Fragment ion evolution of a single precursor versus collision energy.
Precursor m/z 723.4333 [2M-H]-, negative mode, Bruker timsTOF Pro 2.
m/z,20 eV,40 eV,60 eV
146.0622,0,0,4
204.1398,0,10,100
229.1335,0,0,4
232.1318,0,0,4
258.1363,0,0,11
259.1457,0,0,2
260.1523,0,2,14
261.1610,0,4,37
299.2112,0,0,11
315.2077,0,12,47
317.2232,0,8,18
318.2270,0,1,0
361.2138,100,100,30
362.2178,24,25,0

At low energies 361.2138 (C20H29N2O4-) dominates the spectrum; 204.1398 (C13H18NO-) does so at high energies.
- Formula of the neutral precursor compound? C20H30N2O4
- What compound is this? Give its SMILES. CCC(C)N(CC(=O)O)C(=O)c1ccc(CN2CC(C)OC(C)C2)cc1
